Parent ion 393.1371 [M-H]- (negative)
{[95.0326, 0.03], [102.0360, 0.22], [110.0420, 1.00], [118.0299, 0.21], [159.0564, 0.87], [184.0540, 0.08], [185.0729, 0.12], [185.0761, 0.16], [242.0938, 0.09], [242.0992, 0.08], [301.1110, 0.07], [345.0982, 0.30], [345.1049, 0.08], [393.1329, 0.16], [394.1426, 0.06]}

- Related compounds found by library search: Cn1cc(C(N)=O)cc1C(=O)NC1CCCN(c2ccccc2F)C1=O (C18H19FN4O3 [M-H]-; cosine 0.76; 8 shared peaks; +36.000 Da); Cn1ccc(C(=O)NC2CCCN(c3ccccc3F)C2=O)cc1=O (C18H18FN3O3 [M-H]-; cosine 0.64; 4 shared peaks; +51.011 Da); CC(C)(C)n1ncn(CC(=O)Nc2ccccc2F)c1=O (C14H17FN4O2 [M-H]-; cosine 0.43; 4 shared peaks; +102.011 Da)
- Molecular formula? C21H19FN4O3
- Calc. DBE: 14
- Proposed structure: Cc1nnc(-c2cccc(C(=O)NC3CCCN(c4ccccc4F)C3=O)c2)o1
- Which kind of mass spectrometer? Bruker timsTOF Pro 2
- Energy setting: 40 eV
- CCS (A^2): 200.4
